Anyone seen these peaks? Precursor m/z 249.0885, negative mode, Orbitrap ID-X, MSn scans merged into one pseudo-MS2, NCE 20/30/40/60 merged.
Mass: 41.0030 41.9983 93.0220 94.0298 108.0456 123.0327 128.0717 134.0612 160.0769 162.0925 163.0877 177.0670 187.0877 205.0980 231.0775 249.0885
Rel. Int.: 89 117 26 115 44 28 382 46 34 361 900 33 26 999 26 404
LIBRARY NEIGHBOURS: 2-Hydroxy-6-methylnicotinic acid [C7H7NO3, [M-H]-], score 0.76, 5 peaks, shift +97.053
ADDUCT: [M-H]-
FORMULA: C12H14N2O4
PRECURSOR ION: C12H13N2O4-
SMILES: O=C(O)C1CCCCN1C(=O)c1ccc(=O)[nH]c1
